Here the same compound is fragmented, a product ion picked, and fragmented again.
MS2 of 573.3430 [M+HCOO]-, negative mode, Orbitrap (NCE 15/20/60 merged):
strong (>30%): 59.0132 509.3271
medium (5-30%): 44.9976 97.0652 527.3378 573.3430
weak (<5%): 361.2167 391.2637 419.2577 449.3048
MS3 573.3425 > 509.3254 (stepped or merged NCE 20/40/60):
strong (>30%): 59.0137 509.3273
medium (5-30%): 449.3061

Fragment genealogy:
C33H49O8- -(CH4O3)-> C32H45O5-
{"formula": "C32H48O6", "smiles": "CC(=O)OC(CC(C)C1=C2CC(O)C3C4(C)CCC(=O)C(C)(C)C4CCC3(C)C2(C)CC1=O)C1OC1(C)C", "name": "Alisol C monoacetate", "main_genus": "Alisma"}
